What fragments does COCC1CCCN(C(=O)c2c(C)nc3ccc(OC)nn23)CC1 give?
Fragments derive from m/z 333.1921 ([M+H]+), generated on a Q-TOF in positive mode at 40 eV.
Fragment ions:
109.040 = 8;
161.035 = 9;
162.067 = 92;
176.047 = 6;
190.062 = 100;
192.078 = 6;
287.151 = 9;
333.193 = 90
CCS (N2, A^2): 178.0
